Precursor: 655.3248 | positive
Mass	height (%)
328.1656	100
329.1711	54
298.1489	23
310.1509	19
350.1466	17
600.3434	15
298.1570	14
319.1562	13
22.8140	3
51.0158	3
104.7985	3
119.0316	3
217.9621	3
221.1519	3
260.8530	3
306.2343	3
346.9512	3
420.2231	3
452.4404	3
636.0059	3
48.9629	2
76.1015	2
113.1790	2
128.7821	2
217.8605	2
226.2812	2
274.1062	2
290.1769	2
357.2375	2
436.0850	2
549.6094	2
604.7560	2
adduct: [2M+H]+
formula: C18H21N3O3
groups: ester, methoxy, benzene ring
smiles: COC(=O)C1CCn2c(nnc2C2CCOC2c2ccccc2)C1
name: methyl 3-[(2S,3R)-2-phenyloxolan-3-yl]-5H,6H,7H,8H-[1,2,4]triazolo[4,3-a]pyridine-7-carboxylate
instrument: Bruker timsTOF Pro 2
collision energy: 60 eV
ccs: 249.2
